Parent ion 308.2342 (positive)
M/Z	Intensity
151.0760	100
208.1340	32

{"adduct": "[M+H]+", "formula": "C17H29N3O2", "fragments": "208.1340 C12H18NO2+, 151.0760 C9H11O2+", "smiles": "Cc1oc(C(C)C)cc1C(=O)NCCCN1CCN(C)CC1", "instrument": "Bruker timsTOF Pro 2", "collision_energy": "40 eV", "ccs": "180.6"}
